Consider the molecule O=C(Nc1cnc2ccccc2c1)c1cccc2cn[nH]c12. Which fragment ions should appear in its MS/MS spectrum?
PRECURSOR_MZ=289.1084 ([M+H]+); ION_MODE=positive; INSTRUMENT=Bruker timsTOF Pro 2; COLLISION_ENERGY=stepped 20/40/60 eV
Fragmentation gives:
MZ                RelativeIntensity
90.034            0.307
91.054            0.046
116.050           0.031
117.045           0.342
118.065           0.092
128.050           0.057
145.040           1.000
145.077           0.423
171.056           0.163
289.109           0.930
Ion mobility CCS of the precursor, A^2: 166.4
